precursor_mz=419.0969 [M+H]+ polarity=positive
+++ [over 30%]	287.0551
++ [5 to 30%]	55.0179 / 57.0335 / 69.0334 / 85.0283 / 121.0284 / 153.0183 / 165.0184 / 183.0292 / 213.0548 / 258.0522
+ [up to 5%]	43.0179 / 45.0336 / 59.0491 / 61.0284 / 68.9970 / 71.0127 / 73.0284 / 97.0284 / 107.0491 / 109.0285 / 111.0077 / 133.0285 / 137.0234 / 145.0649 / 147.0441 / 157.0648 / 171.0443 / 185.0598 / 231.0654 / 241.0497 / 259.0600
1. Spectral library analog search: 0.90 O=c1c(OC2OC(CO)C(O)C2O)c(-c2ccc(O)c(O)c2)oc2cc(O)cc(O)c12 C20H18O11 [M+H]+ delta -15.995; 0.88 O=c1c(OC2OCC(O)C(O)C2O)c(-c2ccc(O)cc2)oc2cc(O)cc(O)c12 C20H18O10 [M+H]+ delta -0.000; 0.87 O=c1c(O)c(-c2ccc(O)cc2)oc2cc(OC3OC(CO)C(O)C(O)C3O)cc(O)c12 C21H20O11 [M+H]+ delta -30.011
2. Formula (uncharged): C20H18O10
3. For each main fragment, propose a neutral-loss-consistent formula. 287.0551 C15H11O6+; 258.0522 C14H10O5+; 165.0184 C8H5O4+; 153.0183 C7H5O4+; 85.0283 C4H5O2+; 69.0334 C4H5O+; 57.0335 C3H5O+; 55.0179 C3H3O+
4. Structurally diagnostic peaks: 153.0183 = flavonoid A-ring RDA ion (1,3A+)
5. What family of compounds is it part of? Flavonoid glycosides
6. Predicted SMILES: O=c1c(OC2OC(CO)C(O)C2O)c(-c2ccc(O)cc2)oc2cc(O)cc(O)c12
7. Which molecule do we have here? Juglanin
8. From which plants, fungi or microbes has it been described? Rosa gallica, Polygonum aviculare, Phlebodium decumanum, Rosa rugosa and 23 more
9. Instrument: Orbitrap ID-X
10. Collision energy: 60% (normalized)
